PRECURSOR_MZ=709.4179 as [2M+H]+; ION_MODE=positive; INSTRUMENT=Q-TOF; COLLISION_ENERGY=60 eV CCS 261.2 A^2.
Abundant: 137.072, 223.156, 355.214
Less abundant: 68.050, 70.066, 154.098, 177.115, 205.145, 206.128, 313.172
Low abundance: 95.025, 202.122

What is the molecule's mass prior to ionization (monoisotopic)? 354.2056. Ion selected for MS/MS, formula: C40H53N8O4+. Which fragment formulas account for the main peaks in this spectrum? 355.214 C20H27N4O2+, 223.156 C11H19N4O+, 137.072 C7H9N2O+. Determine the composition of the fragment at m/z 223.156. C11H19N4O+. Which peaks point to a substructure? 70.066 = pyrrolinium (proline/pyrrolidine immonium). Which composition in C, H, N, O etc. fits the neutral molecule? C20H26N4O2. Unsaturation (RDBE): 10. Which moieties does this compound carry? amide; benzene ring; pyrrolidine; imidazole. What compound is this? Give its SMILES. CC(C)n1cnc(C(=O)NC2CCN(C(=O)CCc3ccccc3)C2)c1.
